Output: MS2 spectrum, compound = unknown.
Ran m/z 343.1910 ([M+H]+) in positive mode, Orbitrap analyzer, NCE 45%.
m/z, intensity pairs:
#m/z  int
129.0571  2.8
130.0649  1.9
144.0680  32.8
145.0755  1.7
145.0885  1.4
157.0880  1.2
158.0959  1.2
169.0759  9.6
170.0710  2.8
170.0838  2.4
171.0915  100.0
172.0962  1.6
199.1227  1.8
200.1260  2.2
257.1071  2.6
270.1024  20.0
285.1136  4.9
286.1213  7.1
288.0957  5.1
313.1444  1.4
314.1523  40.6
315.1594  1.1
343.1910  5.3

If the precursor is [M+H]+, then M = 343.1910 - 1.0073 = 342.1837 Da.
Within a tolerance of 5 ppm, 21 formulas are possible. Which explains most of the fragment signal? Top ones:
C14H26N6O2S -0.2 ppm, 48%
C12H20F2N10 -0.9 ppm, 91%
C14H23F5N4 -1.6 ppm, 34%
C22H22N4 -2.1 ppm, 96%
C9H21F3N10O -4.3 ppm, 85%
Record: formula C22H22N4; mass accuracy -2.1 ppm; RDBE 14; chosen by fragment support.
Top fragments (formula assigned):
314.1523 C20H18N4+, loss of C2H5
270.1024 C18H12N3+, loss of C4H11N
171.0915 C11H11N2+, loss of C11H12N2
169.0759 C11H9N2+, loss of C11H14N2
144.0680 C9H8N2+, loss of C13H15N2
The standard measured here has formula C22H22N4 and structure CCn1c(=NN=c2ccc3ccccc3n2CC)ccc2ccccc21.
